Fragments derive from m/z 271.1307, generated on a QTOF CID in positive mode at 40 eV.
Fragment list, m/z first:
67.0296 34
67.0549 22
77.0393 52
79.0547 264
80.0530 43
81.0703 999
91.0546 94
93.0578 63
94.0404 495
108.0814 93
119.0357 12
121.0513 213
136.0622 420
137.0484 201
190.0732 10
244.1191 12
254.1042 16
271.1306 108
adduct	[M+H]+
neutral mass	270.1229
formula	C13H14N6O
smiles	o1nc(-c2nccc(N)n2)nc1C1(C#N)CCCCC1
